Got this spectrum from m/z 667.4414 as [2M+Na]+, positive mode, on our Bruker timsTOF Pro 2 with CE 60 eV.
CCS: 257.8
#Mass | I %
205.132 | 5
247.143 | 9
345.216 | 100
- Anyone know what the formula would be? C18H30N2O3
- Which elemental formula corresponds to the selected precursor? C36H60N4NaO6+
- Main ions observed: 247.143 C12H20N2NaO2+, 205.132 C10H18N2NaO+
- Identify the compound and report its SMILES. O=C(CC1(O)CCCCC1)NC1CCN(C2CCCCC2)C1=O
